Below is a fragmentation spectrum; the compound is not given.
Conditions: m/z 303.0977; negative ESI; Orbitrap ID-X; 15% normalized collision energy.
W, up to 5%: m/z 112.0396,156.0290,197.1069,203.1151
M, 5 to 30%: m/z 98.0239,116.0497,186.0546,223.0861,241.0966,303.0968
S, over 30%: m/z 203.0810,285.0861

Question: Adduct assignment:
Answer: [M-H]-
Question: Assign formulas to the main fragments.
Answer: 285.0861 C15H13N2O4-; 241.0966 C14H13N2O2-; 203.0810 C11H11N2O2-; 186.0546 C11H8NO2-; 98.0239 C4H4NO2-
Question: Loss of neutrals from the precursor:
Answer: H2O (water) to 285.0861
Question: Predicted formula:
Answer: C15H16N2O5
Question: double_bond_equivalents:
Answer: 9
Question: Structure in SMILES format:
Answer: O=C(O)CCC(=O)NC(Cc1c[nH]c2ccccc12)C(=O)O
Question: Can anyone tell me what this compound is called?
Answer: N-(3-carboxypropanoyl)tryptophan
Question: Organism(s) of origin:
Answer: Glycine max
